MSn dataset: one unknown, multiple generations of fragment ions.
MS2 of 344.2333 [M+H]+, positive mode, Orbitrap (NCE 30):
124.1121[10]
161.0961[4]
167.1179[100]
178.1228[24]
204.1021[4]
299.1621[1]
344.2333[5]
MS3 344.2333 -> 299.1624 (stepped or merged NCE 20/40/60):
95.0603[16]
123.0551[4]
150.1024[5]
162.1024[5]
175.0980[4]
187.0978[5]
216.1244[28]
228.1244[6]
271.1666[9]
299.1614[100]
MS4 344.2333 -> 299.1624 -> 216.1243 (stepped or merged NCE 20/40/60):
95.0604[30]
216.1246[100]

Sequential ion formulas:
C20H30N3O2+ -(C3H9)-> C17H21N3O2+ -(C4H5NO)-> C13H16N2O+
{"formula": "C20H29N3O2", "smiles": "COc1ccc(C2CCN(C(=O)NC3CCN(C4CC4)CC3)C2)cc1"}
